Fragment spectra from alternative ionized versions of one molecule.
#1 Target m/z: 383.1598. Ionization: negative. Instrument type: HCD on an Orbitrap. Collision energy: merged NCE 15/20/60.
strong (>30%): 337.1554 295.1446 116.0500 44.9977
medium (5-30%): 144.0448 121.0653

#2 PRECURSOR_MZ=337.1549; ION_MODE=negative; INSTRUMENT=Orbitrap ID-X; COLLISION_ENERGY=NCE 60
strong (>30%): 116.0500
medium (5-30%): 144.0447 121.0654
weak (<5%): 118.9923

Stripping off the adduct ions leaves 338.1616 from 383.1598 as [M+HCOO]-; 338.1622 from 337.1549 as [M-H]-.
1. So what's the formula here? C20H22N2O3
2. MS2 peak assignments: from the [M+HCOO]- precursor, 337.1554 C20H21N2O3-, 295.1446 C18H19N2O2-, 144.0448 C9H6NO-, 121.0653 C8H9O-, 116.0500 C8H6N-
3. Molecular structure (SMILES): COc1cc(C)cc(CNC(=O)C2Cc3ccccc3N2C(C)=O)c1
